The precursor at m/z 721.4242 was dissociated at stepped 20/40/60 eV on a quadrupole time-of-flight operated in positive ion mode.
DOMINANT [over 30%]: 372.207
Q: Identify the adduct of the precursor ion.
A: [2M+Na]+
Q: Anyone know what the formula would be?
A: C19H28FN3O2
